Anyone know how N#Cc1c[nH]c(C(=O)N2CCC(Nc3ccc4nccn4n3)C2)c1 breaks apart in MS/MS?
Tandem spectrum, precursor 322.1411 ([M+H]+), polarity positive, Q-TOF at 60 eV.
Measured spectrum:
120.056, 0.66 (C6H6N3+); 135.067, 1.00 (C6H7N4+); 136.075, 0.10; 161.083, 0.29 (C8H9N4+); 175.098, 0.21 (C9H11N4+); 176.094, 0.16 (C8H10N5+); 204.125, 0.17 (C10H14N5+)
CCS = 172.0
